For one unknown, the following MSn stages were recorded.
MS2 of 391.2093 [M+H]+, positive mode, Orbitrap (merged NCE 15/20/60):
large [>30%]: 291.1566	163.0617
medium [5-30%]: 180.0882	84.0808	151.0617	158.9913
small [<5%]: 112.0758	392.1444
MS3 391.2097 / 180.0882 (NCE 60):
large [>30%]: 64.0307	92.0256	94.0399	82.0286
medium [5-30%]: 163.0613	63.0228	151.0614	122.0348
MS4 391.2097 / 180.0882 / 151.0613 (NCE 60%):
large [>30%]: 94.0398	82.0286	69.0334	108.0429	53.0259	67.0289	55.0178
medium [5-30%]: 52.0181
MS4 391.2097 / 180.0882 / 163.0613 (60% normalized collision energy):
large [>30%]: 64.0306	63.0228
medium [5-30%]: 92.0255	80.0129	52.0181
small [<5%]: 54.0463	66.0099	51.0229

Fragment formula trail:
C18H27N6O4+, minus C11H17NO3 gives C7H10N5O+, minus CH3N gives C6H7N4O+
C18H27N6O4+, minus C11H17NO3 gives C7H10N5O+, minus H3N gives C7H7N4O+
- What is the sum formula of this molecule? C18H26N6O4
- Output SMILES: COc1ccc2nnc(CNC(=O)C3CCCN(C(=O)OC(C)(C)C)C3)n2n1
